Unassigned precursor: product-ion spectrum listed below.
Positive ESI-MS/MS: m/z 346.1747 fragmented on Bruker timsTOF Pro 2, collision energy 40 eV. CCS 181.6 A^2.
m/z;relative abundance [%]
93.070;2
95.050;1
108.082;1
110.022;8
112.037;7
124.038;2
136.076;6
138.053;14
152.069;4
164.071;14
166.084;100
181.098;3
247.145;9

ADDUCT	[M+H]+
FORMULA	C16H22F3N3O2
SMILES	CC(C)c1cc(C(=O)NC2CCCN(CC(F)(F)F)C2)cc(O)n1
